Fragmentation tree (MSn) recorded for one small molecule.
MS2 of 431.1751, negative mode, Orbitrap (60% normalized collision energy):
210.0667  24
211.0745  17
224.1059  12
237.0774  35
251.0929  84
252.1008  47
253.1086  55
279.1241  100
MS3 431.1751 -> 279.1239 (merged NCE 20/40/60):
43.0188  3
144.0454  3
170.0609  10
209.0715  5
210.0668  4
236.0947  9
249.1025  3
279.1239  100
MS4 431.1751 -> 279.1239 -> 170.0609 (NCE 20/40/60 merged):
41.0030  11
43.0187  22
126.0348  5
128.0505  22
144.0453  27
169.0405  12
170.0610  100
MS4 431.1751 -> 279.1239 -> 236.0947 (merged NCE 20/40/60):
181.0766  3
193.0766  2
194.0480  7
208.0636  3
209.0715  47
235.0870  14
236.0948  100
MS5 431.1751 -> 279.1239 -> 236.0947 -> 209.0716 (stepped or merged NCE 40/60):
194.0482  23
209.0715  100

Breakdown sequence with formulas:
C21H27N4O4S- -(C5H12O3S)-> C16H15N4O- -(C5H7N3)-> C11H8NO-
C21H27N4O4S- -(C5H12O3S)-> C16H15N4O- -(CH3N2)-> C15H12N2O- -(C2H3)-> C13H9N2O-
adduct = [M-H]-
formula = C21H28N4O4S
name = RIP2 kinase inhibitor 2
smiles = COCCOc1cc2nccc(Nc3n[nH]c(C)c3C)c2cc1S(=O)(=O)C(C)(C)C
